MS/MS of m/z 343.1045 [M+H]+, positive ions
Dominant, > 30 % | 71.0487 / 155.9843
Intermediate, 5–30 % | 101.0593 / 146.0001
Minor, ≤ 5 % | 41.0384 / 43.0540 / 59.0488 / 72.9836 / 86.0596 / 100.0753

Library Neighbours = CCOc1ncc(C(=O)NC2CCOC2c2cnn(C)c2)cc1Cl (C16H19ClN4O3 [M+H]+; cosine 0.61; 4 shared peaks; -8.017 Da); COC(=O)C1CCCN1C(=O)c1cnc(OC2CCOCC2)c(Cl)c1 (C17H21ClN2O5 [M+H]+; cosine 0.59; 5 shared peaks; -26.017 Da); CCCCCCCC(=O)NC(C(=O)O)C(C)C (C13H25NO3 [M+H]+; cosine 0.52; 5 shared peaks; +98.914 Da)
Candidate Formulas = C17H10N8O (-1.6 ppm), C16H14N4O5 (+2.4 ppm), C15H19ClN2O5 (-3.0 ppm), C16H22O4S2 (+3.7 ppm); 42 CHNOPSFCl formulas within 5 ppm
Formula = C15H19ClN2O5
Fragments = 155.9843 C6H3ClNO2+; 101.0593 C5H9O2+; 100.0753 C5H10NO+; 71.0487 C4H7O+
Smiles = COC(=O)CCCNC(=O)c1cnc(OC2CCOC2)c(Cl)c1
Instrument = Orbitrap ID-X
Collision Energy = NCE 60%
